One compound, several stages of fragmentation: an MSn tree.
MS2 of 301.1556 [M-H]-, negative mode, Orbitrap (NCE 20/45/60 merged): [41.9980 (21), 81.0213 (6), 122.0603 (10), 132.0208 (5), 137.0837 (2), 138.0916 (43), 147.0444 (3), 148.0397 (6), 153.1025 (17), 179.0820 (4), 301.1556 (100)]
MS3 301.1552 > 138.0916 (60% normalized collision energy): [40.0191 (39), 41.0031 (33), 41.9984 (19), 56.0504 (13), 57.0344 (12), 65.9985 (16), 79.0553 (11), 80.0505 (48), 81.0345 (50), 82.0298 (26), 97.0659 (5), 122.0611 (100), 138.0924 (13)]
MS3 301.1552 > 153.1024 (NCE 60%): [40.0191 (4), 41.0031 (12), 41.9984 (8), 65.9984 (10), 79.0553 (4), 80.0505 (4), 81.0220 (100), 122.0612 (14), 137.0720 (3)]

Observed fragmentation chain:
C17H21N2O3- -(C9H9NO2)-> C8H12NO-
C17H21N2O3- -(C9H8O2)-> C8H13N2O-
{"formula": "C17H22N2O3", "smiles": "COc1ccc(CC(=O)NNC2=CC(=O)CC(C)(C)C2)cc1"}
